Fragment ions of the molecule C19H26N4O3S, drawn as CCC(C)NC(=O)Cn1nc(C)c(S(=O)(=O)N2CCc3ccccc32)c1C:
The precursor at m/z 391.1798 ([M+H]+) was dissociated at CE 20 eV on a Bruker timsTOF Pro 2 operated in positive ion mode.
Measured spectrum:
strong (>30%): 118.066 119.074 391.181
medium (5-30%): 272.107 274.122
weak (<5%): 136.087 209.152 210.160 256.111 258.126 335.117
Ion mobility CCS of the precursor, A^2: 196.8
